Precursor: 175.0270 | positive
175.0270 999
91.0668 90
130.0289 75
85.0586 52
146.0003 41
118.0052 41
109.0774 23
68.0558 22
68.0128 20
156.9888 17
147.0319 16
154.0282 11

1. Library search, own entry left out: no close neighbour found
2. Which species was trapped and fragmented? [M+H]+
3. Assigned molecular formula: C6H7ClN2O2
4. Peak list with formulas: 130.0289 C5H7ClN2+
5. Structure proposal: COc1cc(Cl)nnc1OC
6. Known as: 6-CHLORO-3,4-DIMETHOXYPYRIDAZINE
7. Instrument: Orbitrap ID-X
8. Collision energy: 20% (normalized)
